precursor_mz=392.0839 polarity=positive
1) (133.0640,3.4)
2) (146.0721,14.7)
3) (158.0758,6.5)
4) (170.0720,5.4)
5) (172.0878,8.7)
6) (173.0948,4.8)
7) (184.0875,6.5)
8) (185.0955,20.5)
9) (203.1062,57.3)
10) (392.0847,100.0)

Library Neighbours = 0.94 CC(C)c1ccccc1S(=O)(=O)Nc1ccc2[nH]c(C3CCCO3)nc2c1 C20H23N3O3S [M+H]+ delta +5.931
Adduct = [M+H]+
Candidate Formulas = C18H15ClF5NO (+1.0 ppm), C11H17F4N5O2S2 (+1.6 ppm), C18H18ClN3O3S (+2.3 ppm), C24H10FN3O2 (+2.3 ppm), C15H22Cl2F3NOS (+3.8 ppm); 176 CHNOPSFCl formulas within 10 ppm
Formula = C18H18ClN3O3S
Rdbe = 11
Smiles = Cc1cccc(S(=O)(=O)Nc2ccc3[nH]c(C4CCCO4)nc3c2)c1Cl
Instrument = Bruker timsTOF Pro 2
Collision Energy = 20/40/60 eV combined
Ccs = 195.6
